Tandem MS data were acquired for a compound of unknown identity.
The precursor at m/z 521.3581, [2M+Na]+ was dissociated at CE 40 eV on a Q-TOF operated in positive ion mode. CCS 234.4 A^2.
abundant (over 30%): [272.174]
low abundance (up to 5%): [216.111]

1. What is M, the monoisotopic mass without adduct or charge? 249.1841
2. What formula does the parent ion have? C28H46N6NaO2+
3. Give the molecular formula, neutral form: C14H23N3O
4. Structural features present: amide; pyrazole
5. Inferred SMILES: CCN(C)C(=O)c1cc(C2CC2)nn1C(C)(C)C
